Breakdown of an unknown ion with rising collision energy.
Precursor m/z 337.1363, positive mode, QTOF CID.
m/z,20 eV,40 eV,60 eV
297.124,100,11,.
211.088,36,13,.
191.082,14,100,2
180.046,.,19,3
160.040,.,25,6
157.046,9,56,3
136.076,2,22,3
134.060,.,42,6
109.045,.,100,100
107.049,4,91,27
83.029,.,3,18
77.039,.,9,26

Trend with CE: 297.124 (C17H17N2O3+) dominant early, 109.045 (C7H6F+) dominant late.
Question: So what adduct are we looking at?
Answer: [M+H]+
Question: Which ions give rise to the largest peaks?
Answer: 297.124 C17H17N2O3+, 160.040 C9H6NO2+, 157.046 C8H7F2O+, 136.076 C8H10NO+, 134.060 C8H8NO+, 109.045 C7H6F+, 107.049 C7H7O+, 77.039 C6H5+
Question: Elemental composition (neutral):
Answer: C17H18F2N2O3
Question: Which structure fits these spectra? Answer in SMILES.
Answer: C(F)(F)Oc1ccccc1CNc1cc(C(=O)NC)ccc1OC
